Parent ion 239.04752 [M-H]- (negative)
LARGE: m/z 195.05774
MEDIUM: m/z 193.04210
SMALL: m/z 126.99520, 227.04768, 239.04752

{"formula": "C12H13ClO3", "precursor_ion": "C12H12ClO3-", "neutral_losses": "CO2 (carbon dioxide) to 195.05774, CH2O2 (formic acid (or H2O + CO)) to 193.04210", "rdbe": "6", "smiles": "O=C(O)C1(c2cccc(Cl)c2)CCOCC1", "instrument": "Orbitrap ID-X", "collision_energy": "NCE 15"}
